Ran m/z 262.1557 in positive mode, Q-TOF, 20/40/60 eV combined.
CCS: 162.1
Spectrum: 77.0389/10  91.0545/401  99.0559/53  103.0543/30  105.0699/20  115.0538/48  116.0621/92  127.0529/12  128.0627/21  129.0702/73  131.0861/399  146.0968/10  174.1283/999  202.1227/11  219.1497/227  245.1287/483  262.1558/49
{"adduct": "[M+H]+", "formula": "C14H19N3O2", "smiles": "CC(C(=O)NC(N)=O)N1CCC(c2ccccc2)C1"}
